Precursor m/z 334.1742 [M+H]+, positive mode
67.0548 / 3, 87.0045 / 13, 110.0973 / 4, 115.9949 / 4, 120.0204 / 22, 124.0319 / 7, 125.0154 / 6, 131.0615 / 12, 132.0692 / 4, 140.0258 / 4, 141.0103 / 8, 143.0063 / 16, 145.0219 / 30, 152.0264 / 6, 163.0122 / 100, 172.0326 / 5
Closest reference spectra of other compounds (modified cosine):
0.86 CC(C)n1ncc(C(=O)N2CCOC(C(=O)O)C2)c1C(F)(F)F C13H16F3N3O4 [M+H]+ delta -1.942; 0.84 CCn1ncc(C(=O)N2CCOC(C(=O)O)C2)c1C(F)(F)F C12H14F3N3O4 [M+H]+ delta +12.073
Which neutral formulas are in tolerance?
C15H22F3N3O2 (+1.5 ppm), C9H25ClFN7O3 (-6.7 ppm), C11H18F3N9 (+9.6 ppm), C18H19N7 (-9.8 ppm); 34 CHNOPSFCl formulas within 10 ppm
Candidate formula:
C15H22F3N3O2
Enter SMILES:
CC(C)n1ncc(C(=O)N2CCC(C)(CO)CC2)c1C(F)(F)F
Instrument:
Bruker timsTOF Pro 2
CE:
60 eV
Collision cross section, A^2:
175.9
